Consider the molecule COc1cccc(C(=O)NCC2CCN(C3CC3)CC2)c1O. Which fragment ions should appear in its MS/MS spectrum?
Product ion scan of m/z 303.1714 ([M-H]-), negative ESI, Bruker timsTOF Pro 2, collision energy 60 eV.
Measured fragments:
91.020 = 7 C6H3O- / 107.015 = 5 C6H3O2- / 108.022 = 100 C6H4O2- / 109.030 = 66 C6H5O2- / 134.024 = 4 C7H4NO2- / 136.017 = 17 C7H4O3- / 151.027 = 5 C7H5NO3- / 152.035 = 33 C7H6NO3- / 161.060 = 4 C10H9O2- / 164.035 = 5 C8H6NO3- / 165.044 = 8 / 176.035 = 2 C9H6NO3- / 191.059 = 12 C10H9NO3- / 192.067 = 8 C10H10NO3- / 203.048 = 14 / 204.067 = 69 C11H10NO3- / 205.078 = 4 / 206.083 = 4 C11H12NO3- / 218.082 = 4 C12H12NO3- / 231.079 = 13
